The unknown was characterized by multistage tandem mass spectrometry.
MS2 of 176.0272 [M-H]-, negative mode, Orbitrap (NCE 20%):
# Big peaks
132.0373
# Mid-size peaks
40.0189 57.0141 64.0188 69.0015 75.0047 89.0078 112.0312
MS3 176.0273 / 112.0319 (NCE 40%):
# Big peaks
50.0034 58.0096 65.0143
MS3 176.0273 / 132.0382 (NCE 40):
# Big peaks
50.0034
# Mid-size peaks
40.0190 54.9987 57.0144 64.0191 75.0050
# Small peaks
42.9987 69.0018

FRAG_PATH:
C5H4F2N3O2-, minus CHFO2 gives C4H3FN3-
C5H4F2N3O2-, minus CO2 gives C4H4F2N3-
Q: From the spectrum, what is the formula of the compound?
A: C5H5F2N3O2
Q: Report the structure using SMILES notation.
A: Cn1nnc(C(=O)O)c1C(F)F
Q: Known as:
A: 5-(difluoromethyl)-1-methyl-1H-1,2,3-triazole-4-carboxylic acid
